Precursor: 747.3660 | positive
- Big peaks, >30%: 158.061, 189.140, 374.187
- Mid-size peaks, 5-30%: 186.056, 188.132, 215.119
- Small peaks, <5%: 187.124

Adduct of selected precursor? [2M+H]+. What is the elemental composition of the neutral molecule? C23H23N3O2. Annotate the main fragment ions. 374.187 C23H24N3O2+, 215.119 C13H15N2O+, 189.140 C12H17N2+, 188.132 C12H16N2+, 186.056 C11H8NO2+, 158.061 C10H8NO+. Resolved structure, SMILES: O=C(Cc1cc2ccccc2c(=O)[nH]1)N1CC2CCCCN2c2ccccc21. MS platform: Bruker timsTOF Pro 2. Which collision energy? 60 eV. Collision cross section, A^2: 269.4.
